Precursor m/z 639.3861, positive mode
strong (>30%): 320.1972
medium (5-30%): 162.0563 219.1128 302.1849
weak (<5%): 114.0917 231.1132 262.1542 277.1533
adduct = [2M+H]+
formula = C17H25N3O3
smiles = CNC(=O)c1cccc(C(=O)N2CCCN(C(C)CO)CC2)c1
instrument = Bruker timsTOF Pro 2
collision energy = stepped 20/40/60 eV
ccs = 239.1
